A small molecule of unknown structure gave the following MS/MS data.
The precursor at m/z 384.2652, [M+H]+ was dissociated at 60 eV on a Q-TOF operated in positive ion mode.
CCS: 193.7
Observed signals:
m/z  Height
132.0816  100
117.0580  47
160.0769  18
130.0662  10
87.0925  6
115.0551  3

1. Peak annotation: 160.0769 C10H10NO+, 132.0816 C9H10N+, 130.0662 C9H8N+, 117.0580 C8H7N+, 87.0925 C4H11N2+
2. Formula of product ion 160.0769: C10H10NO+
3. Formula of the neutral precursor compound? C23H33N3O2
4. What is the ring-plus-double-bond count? 9
5. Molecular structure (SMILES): O=C(CCC1CCCCC1)N1CCN(C(=O)C2CCCc3cccnc32)CC1
